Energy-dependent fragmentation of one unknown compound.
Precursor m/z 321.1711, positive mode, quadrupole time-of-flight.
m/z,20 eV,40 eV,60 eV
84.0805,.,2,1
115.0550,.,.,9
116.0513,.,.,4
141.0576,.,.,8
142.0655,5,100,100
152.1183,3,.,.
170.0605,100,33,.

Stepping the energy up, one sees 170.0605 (C11H8NO+) lose its lead to 142.0655 (C10H8N+).
ADDUCT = [M+H]+
FRAGMENTS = 170.0605 C11H8NO+; 142.0655 C10H8N+
FORMULA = C19H20N4O
SMILES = O=C(Cc1cccc2cccnc12)N1CCCC(n2cccn2)C1
